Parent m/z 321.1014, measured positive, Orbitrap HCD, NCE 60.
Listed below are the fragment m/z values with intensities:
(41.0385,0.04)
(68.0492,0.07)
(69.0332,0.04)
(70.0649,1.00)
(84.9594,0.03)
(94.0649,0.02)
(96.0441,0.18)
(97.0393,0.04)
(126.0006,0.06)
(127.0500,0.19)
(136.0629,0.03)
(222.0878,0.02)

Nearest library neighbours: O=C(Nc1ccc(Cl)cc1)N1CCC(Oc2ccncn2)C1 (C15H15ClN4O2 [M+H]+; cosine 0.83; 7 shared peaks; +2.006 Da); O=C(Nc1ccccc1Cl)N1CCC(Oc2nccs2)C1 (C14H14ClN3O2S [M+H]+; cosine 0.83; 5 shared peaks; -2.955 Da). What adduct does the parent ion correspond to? [M+H]+. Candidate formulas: C14H16N4O3S (-0.6 ppm), C8H15F3N4O6 (-0.8 ppm), C14H14ClFN6 (-3.5 ppm), C11H17FN4O4S (-4.2 ppm), C11H23ClFO5P (-4.5 ppm); 38 CHNOPSFCl formulas within 5 ppm. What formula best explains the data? C14H16N4O3S. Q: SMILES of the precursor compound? COc1nccnc1OC1CCN(C(=O)Nc2cccs2)C1.
